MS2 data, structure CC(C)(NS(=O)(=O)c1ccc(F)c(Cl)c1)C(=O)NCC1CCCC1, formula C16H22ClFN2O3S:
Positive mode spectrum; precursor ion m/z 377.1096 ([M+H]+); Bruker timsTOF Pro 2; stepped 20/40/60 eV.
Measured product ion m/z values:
>30% at m/z 128.9907; 140.1440; 168.1391; 192.9529; 250.0105; 377.1094.
5-30% at m/z 83.0857; 100.1123; 156.9971.
Ion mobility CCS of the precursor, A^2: 189.1
